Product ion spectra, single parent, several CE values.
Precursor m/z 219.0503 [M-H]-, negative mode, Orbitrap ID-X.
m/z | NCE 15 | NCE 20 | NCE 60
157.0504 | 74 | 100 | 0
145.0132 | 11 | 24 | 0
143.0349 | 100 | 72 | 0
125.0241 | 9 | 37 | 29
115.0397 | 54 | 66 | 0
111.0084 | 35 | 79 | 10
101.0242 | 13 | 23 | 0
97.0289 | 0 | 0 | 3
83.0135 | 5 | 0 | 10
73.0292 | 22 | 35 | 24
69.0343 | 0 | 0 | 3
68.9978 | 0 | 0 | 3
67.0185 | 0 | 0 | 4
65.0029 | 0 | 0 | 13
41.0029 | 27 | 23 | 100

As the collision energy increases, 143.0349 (C6H7O4-) gives way to 41.0029 (C2HO-) as the dominant ion.
What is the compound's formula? C8H12O7. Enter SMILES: COC(=O)CC(O)(CC(=O)O)C(=O)OC. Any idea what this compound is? dimethyl.
